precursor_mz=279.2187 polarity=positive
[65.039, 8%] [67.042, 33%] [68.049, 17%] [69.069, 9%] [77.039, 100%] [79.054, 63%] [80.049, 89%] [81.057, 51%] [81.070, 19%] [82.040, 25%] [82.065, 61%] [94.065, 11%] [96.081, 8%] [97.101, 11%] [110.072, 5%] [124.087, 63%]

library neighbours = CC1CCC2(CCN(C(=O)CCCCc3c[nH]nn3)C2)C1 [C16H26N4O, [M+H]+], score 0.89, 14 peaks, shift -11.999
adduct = [M+H]+
neutral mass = 278.2107
formula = C15H26N4O
rdbe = 5
smiles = CC1CCC(N(C)C(=O)CCCCc2c[nH]nn2)CC1
instrument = Bruker timsTOF Pro 2
collision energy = 60 eV
ccs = 172.4
